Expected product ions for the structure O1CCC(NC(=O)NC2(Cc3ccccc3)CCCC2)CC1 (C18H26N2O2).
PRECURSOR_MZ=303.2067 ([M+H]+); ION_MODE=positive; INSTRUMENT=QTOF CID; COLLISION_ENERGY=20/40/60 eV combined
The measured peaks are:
85.0661 / 190 "C5H9O+", 91.0555 / 348 "C7H7+", 102.0923 / 1000 "C5H12NO+", 117.0709 / 25 "C9H9+", 145.0982 / 57 "C6H13N2O2+", 159.1178 / 57 "C12H15+", 303.2075 / 62 "C18H27N2O2+"
CCS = 169.0
